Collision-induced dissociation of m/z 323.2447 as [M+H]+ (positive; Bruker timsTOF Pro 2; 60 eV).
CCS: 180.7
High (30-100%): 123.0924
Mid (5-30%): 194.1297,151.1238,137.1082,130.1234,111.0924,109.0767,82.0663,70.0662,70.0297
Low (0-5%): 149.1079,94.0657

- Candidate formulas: C17H30N4O2 (+1.7 ppm), C14H34N4O2S (-8.8 ppm), C12H28F2N8 (-9.5 ppm); 11 CHNOPSFCl formulas within 10 ppm
- Molecular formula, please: C17H30N4O2
- Which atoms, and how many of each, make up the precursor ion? C17H31N4O2+
- Fragment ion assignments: 194.1297 C10H16N3O+; 151.1238 C9H15N2+; 137.1082 C8H13N2+; 123.0924 C7H11N2+; 111.0924 C6H11N2+; 109.0767 C6H9N2+; 82.0663 C5H8N+; 70.0662 C4H8N+
- Notes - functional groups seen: urea, morpholine, pyrazole
- Annotated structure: CCC1(C)CN(C(=O)NCCCc2c(C)nn(C)c2C)CCO1
